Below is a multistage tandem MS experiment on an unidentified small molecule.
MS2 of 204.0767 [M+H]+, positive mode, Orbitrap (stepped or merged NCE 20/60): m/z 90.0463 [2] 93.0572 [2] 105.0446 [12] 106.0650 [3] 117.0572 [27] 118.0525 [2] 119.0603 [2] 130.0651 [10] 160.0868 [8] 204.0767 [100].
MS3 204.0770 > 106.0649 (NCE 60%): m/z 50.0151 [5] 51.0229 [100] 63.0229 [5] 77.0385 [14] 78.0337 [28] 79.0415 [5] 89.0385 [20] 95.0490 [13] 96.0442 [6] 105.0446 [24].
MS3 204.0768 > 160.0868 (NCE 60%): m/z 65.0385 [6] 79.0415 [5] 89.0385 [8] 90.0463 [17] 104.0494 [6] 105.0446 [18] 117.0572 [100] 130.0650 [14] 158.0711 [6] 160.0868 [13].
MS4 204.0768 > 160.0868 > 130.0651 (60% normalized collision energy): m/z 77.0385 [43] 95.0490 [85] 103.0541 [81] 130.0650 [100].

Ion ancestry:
C10H10N3O2+ -(CO2)-> C9H10N3+ -(H2N2)-> C9H8N+
Molecular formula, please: C10H9N3O2. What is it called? 1-methyl-3-(pyridin-4-yl)-1H-pyrazole-5-carboxylic acid. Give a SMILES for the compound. Cn1nc(-c2ccncc2)cc1C(=O)O.
